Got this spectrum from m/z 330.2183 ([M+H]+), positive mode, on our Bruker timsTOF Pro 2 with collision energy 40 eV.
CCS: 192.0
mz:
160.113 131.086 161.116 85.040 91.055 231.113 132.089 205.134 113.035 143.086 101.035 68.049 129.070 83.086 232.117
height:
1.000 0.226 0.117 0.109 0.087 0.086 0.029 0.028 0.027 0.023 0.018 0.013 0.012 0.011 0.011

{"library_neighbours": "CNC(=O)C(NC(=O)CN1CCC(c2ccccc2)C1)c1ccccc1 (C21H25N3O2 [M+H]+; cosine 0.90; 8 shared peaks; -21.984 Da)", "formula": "C19H27N3O2", "fragments": "231.113 C13H15N2O2+, 160.113 C11H14N+, 131.086 C10H11+, 91.055 C7H7+, 85.040 C3H5N2O+", "rdbe": "8", "smiles": "C1(NC(=O)NC(=O)CN2CCC(c3ccccc3)C2)CCCCC1"}
